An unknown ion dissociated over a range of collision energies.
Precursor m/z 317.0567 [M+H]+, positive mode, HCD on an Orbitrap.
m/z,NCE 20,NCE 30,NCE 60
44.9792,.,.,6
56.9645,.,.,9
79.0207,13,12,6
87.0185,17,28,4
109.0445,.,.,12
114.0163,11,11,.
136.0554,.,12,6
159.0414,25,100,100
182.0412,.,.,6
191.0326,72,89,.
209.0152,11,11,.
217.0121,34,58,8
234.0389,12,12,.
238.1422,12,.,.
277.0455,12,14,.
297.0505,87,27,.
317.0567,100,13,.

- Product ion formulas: 297.0505 C13H11F2N2O2S+, 277.0455 C13H10FN2O2S+, 109.0445 C7H6F+
- Neutral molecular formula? C13H11F3N2O2S
- Assigned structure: O=c1cc(CSCc2cccc(C(F)(F)F)c2)[nH]c(=O)[nH]1
